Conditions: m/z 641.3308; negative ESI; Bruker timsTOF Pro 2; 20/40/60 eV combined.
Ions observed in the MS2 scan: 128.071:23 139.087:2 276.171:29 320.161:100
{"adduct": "[2M-H]-", "formula": "C16H23N3O4", "fragments": "320.161 C16H22N3O4-, 276.171 C15H22N3O2-, 128.071 C6H10NO2-", "groups": "carboxylic acid, amide, pyrrolidine", "smiles": "O=C(O)CC1CCCN1C(=O)CCc1nc(C2CCCC2)no1"}
